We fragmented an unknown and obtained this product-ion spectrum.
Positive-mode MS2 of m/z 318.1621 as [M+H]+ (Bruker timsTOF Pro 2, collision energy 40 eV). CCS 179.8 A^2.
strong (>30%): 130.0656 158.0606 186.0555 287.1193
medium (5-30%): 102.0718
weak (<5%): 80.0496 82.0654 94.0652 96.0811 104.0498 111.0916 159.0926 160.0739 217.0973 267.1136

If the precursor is [M+H]+, then M = 318.1621 - 1.0073 = 317.1548 Da.
Accurate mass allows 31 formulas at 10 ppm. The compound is C17H20FN3O2 (+2.7 ppm, 9 rings plus double bonds).
Which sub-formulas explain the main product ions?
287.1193 C16H16FN2O2+, loss of methylamine (CH5N)
267.1136 C16H15N2O2+, loss of CH6FN
186.0555 C11H8NO2+, loss of C6H13FN2
160.0739 C10H10NO+, loss of C7H11FN2O
130.0656 C9H8N+, loss of C8H13FN2O2
102.0718 C5H9FN+, loss of C12H12N2O2
82.0654 C5H8N+, loss of C12H13FN2O2
80.0496 C5H6N+, loss of C12H15FN2O2
Assigned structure CNCC1CC(F)CN1C(=O)c1oc(-c2ccccc2)nc1C; molecular formula C17H20FN3O2.
